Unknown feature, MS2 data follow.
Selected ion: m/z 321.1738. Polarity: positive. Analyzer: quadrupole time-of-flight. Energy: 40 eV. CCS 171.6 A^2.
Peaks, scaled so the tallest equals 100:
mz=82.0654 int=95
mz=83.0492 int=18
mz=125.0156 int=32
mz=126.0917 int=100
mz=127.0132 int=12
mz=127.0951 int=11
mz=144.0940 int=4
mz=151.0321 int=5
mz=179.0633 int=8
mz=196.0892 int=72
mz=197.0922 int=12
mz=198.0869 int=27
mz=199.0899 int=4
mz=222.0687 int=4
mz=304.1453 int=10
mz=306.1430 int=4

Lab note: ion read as [M+H]+, so M = 321.1738 - 1.0073 = 320.1665 Da.
Formula: C18H25ClN2O, +3.1 ppm, RDBE 7 (one of 28 candidates at 10 ppm).
Fragment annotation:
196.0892 C11H15ClN+, loss of C7H11NO
126.0917 C7H12NO+, loss of C11H14ClN
125.0156 C7H6Cl+, loss of C11H20N2O; chlorobenzyl
83.0492 C5H7O+, loss of C13H19ClN2
82.0654 C5H8N+, loss of C13H18ClNO
Likely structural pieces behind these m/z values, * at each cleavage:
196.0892 *N1CCCC1Cc1ccccc1Cl
126.0917 *C(=O)CC1CCNCC1
125.0156 *Cc1ccccc1Cl
82.0654 *C1CCNCC1
The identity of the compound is O=C(CC1CCNCC1)N1CCCC1Cc1ccccc1Cl, formula C18H25ClN2O.
